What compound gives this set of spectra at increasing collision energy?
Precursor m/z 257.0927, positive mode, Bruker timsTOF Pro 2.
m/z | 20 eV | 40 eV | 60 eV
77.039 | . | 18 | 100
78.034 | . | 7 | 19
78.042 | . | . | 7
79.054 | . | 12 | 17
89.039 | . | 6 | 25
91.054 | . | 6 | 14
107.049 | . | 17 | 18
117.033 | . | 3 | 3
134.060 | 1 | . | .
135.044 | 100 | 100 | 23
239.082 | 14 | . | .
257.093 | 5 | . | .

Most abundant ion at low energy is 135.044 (C8H7O2+); at high energy it is 77.039 (C6H5+).
adduct: [M+H]+
fragments: 239.082 C14H11N2O2+; 135.044 C8H7O2+; 107.049 C7H7O+; 91.054 C7H7+; 89.039 C7H5+; 79.054 C6H7+; 78.034 C5H4N+; 77.039 C6H5+
formula: C14H12N2O3
smiles: O=C(O)c1cccc(CNC(=O)c2ccccn2)c1
